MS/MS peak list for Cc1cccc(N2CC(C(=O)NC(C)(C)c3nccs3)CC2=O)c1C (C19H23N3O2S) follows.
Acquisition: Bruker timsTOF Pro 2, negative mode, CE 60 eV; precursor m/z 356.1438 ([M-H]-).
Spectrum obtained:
{mz[83.9912]=100  mz[207.0227]=48  mz[156.0814]=16  mz[179.0292]=13  mz[165.0116]=10  mz[96.0455]=7  mz[191.0775]=5  mz[146.0497]=5  mz[180.0375]=5  mz[107.0243]=4  mz[130.0673]=4  mz[93.0521]=4}
CCS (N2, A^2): 191.6
